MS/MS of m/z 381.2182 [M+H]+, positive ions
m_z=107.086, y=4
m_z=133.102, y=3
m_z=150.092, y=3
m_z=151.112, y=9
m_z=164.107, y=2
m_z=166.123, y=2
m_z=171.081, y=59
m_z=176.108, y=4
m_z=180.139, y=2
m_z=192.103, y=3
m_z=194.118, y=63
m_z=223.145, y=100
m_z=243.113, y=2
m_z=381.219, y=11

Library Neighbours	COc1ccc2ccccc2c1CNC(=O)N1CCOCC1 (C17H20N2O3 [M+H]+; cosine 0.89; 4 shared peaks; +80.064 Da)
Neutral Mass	380.2100
Formula	C23H28N2O3
Fragments	223.145 C12H19N2O2+; 194.118 C11H16NO2+; 171.081 C12H11O+
Smiles	c12ccccc1ccc(OC)c2CNC(=O)N1CC2(CCOCC2)C1C1CC1
Instrument	Bruker timsTOF Pro 2
Collision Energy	20 eV
Ccs	193.4
